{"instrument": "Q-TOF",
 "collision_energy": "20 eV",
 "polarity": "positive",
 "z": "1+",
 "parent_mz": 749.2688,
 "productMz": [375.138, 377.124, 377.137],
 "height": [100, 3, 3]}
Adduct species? [2M+H]+
Formula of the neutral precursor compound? C19H22N2O4S
